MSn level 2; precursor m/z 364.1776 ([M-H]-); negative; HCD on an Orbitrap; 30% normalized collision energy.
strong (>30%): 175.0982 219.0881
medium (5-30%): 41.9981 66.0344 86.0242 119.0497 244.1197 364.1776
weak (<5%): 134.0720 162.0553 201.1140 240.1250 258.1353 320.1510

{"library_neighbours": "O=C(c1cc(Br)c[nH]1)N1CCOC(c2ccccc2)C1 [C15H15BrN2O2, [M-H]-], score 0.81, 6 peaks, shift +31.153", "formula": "C20H23N5O2", "precursor_ion": "C20H22N5O2-", "diagnostic_ions": "41.9981 = cyanate", "smiles": "Cc1nn(C)c(C)c1-c1cc(C(=O)N2CCOC(c3ccccc3)C2)[nH]n1"}
